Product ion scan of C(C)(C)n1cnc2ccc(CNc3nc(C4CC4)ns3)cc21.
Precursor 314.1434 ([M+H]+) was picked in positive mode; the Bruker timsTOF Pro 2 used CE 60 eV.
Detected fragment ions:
x=77.039 y=35 (C6H5+)
x=100.022 y=34
x=104.050 y=89
x=105.056 y=47
x=119.061 y=23 (C7H7N2+)
x=131.061 y=999 (C8H7N2+)
x=132.068 y=596 (C8H8N2+)
x=142.044 y=25 (C5H8N3S+)
